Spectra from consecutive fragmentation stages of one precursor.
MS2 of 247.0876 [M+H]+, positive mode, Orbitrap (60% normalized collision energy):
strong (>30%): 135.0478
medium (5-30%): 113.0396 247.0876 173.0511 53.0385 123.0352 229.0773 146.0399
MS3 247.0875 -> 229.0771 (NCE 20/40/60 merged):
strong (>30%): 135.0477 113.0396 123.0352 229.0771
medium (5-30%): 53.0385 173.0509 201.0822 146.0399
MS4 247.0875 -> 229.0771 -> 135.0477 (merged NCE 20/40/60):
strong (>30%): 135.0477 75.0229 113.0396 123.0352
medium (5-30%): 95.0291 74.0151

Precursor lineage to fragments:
C13H12FN2O2+ -(H2O)-> C13H10FN2O+
Formula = C13H11FN2O2
Smiles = O=C(O)c1nn(-c2cccc(F)c2)c2c1CCC2
